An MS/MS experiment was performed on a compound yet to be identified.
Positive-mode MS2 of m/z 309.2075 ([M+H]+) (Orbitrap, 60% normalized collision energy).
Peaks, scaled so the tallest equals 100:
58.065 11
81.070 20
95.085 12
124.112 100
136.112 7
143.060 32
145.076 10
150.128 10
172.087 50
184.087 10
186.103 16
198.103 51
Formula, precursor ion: C19H25N4+
Assign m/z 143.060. C9H7N2+
Going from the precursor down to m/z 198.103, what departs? C7H13N
Which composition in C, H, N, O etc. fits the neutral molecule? C19H24N4
Functional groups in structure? tertiary amine, aniline nitrogen, benzene ring, pyrrolidine
Translate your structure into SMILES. Cc1nnc(N2CC(N3CC4CCCC4C3)C2)c2ccccc12
